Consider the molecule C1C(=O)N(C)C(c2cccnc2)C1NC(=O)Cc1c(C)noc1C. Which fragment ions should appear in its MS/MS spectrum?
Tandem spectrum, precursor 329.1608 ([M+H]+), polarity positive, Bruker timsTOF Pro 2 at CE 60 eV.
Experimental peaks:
91.055;547,
92.050;162 C6H6N+,
106.066;336 C7H8N+,
116.050;515 C8H6N+,
117.058;778 C8H7N+,
118.065;1000 C8H8N+,
131.061;410 C8H7N2+,
132.069;482 C8H8N2+,
133.077;280 C8H9N2+,
145.077;216 C9H9N2+,
147.092;398 C9H11N2+,
175.087;590 C10H11N2O+
